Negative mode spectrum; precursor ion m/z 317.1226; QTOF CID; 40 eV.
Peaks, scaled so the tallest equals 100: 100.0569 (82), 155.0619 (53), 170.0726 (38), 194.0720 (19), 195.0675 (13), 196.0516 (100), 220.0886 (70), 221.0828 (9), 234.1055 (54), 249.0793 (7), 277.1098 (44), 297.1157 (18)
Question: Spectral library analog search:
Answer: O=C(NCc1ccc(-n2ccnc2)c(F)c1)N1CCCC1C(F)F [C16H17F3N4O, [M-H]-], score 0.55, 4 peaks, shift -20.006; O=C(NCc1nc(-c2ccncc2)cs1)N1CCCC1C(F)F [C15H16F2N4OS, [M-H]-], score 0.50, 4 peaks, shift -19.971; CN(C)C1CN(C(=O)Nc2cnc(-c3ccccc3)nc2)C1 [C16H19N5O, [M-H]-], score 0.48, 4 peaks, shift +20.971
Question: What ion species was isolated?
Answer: [M-H]-
Question: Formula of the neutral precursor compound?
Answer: C16H16F2N4O
Question: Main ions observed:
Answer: 196.0516 C11H6N3O-, 155.0619 C10H7N2-, 100.0569 C5H7FN-
Question: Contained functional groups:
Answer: urea; benzene ring; pyrrolidine; pyrimidine
Question: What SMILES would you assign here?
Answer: O=C(Nc1cnc(-c2ccccc2)nc1)N1CCCC1C(F)F
